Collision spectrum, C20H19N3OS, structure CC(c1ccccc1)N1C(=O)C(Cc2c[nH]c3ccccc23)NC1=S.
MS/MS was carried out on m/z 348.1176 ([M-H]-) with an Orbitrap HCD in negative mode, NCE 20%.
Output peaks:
348.1165 <100> <C20H18N3OS->; 218.0509 <46> <C11H10N2OS->; 219.0587 <31> <C11H11N2OS->;
57.9751 <16> <CNS->
